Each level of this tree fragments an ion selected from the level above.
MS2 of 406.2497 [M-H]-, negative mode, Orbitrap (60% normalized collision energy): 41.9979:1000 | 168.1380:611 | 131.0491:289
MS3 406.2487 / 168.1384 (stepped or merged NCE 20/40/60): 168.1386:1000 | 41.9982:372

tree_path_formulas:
C25H32N3O2-, minus C15H14N2O gives C10H18NO-
Formula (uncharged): C25H33N3O2. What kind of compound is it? Organic acids and derivatives > Carboxylic acids and derivatives. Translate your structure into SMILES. CC(C)C1CCC(C(=O)NC(Cc2ccccc2)C(=O)NCc2cccnc2)CC1.
